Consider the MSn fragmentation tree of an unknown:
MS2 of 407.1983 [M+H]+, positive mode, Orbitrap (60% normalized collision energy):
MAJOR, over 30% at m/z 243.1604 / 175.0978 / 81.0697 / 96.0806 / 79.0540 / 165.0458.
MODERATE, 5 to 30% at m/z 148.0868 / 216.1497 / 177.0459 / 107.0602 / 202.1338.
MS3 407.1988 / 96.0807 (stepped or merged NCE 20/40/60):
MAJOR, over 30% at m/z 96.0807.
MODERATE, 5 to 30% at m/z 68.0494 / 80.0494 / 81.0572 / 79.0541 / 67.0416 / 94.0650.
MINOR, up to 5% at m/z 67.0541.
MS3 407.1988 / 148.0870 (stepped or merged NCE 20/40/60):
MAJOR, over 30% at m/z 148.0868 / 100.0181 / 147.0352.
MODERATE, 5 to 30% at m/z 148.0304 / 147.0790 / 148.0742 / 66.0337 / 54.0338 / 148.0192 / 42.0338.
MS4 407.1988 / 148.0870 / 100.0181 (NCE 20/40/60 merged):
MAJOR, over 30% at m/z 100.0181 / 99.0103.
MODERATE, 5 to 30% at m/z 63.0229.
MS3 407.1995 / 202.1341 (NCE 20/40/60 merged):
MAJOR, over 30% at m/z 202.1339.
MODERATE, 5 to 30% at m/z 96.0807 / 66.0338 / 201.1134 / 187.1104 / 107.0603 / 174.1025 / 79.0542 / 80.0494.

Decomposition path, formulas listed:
C22H24FN6O+, minus C16H14FN5O gives C6H10N+
C22H24FN6O+, minus C14H14FN3O gives C8H10N3+, minus CH8N2 gives C7H2N+
C22H24FN6O+, minus C10H8FN3O gives C12H16N3+
Formula: C22H23FN6O
Smiles: Cc1cc(N2CCC(Cn3cnc4cc(F)ccc4c3=O)CC2)n2nc(C)cc2n1
